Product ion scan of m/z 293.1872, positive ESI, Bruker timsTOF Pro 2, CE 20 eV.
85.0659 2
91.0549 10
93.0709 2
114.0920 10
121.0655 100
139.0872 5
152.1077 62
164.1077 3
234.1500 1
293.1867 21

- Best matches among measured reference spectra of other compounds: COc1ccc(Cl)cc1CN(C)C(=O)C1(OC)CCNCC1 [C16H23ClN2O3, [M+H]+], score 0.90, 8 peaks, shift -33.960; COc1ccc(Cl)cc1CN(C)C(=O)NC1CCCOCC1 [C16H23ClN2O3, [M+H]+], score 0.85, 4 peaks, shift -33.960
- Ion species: [M+H]+
- Neutral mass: 292.1787
- Formulas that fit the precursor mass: C14H29O4P (-1.4 ppm), C16H24N2O3 (+4.2 ppm), C14H26F2N2S (+5.0 ppm), C16H24F4 (-5.1 ppm), C10H25N6O2P (+7.7 ppm); 14 CHNOPSFCl formulas within 10 ppm
- Molecular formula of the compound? C16H24N2O3
- Indicative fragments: 91.0549 = benzyl/tropylium
- Functional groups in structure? amide; methoxy; secondary amine; benzene ring; piperidine
- What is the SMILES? COc1ccccc1CN(C)C(=O)C1(OC)CCNCC1
